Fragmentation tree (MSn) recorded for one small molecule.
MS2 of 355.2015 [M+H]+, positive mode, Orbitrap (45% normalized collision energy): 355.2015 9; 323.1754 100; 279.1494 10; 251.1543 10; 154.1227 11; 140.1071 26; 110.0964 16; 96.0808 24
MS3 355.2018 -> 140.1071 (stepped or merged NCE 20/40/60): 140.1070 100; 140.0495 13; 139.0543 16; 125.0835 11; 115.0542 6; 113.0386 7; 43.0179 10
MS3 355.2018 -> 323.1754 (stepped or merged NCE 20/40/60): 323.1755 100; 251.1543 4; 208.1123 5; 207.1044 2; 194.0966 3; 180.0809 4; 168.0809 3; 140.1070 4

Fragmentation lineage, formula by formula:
C21H27N2O3+ -(C13H13NO2)-> C8H14NO+
C21H27N2O3+ -(CH4O)-> C20H23N2O2+
Formula: C21H26N2O3
Class: Alkaloids and derivatives / Aspidospermatan-type alkaloids
Np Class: Alkaloids > Tryptophan alkaloids
Smiles: COC(=O)C1=C2Nc3ccccc3C23CCN2CCCC(C(C)O)(C1)C23
Name: Minovincinine
Main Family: Apocynaceae
